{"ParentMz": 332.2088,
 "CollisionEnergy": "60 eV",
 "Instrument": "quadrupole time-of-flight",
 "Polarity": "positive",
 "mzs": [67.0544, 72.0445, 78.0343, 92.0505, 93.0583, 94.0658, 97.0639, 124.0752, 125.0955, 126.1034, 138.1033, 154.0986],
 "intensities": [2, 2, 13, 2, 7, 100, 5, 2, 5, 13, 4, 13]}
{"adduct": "[M+H]+", "formula": "C17H25N5O2", "smiles": "CCCc1n[nH]c(C2CN(C(=O)CC(C)n3cccc3)CCO2)n1"}
